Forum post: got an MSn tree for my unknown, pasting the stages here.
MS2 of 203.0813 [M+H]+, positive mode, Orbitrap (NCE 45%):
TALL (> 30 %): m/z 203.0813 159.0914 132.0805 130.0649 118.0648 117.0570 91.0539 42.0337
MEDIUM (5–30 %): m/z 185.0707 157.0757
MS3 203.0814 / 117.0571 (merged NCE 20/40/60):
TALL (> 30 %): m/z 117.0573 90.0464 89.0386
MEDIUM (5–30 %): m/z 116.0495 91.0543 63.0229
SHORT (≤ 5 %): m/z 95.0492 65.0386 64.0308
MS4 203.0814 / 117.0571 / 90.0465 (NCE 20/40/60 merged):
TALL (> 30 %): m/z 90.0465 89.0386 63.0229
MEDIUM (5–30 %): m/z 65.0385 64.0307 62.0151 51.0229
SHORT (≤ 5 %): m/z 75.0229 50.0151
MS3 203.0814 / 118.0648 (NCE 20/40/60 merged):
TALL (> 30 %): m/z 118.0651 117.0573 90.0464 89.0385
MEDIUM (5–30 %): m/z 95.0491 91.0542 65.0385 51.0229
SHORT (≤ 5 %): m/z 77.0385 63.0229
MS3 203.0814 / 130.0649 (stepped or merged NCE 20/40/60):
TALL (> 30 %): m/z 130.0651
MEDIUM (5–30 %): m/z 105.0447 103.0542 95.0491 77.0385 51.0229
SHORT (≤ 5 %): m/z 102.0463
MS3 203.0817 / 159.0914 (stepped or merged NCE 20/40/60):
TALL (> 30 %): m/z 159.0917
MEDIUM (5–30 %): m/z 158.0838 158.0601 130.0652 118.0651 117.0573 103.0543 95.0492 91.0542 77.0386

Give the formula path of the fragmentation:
C11H11N2O2+, minus CO2 gives C10H11N2+
{"formula": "C11H10N2O2", "smiles": "n1cc(-c2cccc(C(=O)O)c2)cn1C"}
